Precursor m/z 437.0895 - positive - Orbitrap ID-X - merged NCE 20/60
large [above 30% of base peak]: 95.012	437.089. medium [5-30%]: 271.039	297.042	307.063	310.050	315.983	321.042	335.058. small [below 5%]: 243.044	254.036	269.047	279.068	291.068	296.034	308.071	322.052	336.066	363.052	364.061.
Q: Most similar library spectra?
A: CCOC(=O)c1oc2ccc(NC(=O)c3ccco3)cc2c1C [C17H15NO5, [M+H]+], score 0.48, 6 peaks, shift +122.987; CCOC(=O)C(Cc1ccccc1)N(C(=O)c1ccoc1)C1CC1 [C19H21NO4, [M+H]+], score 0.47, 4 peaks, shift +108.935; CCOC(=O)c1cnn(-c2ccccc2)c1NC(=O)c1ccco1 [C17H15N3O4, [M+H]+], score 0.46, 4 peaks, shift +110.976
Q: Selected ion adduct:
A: [M+H]+
Q: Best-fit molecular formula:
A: C23H17ClN2O5
Q: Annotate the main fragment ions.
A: 321.042 C18H10ClN2O2+, 271.039 C18H7O3+, 95.012 C5H3O2+
Q: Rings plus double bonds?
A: 16
Q: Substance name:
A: METHYL 2-{[2-(3-CHLOROPHENYL)-6-(FURAN-2-AMIDO)QUINOLIN-4-YL]OXY}ACETATE
Q: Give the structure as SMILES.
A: c1(C(=O)Nc2ccc3nc(-c4cccc(Cl)c4)cc(OCC(=O)OC)c3c2)ccco1
